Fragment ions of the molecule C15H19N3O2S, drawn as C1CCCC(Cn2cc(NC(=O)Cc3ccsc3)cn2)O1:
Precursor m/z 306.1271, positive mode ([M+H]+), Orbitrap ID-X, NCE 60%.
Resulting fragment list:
Strong, 30-100%: 43.0176, 72.0804, 79.0538, 81.0694, 84.0552, 97.0102 | Medium, 5-30%: 41.0384, 53.0383, 55.0539, 57.0332, 57.0570, 58.0648, 99.0912, 110.0344, 128.0491, 146.0595, 148.0501, 208.0539 | Weak, 0-5%: 69.0694, 96.0551
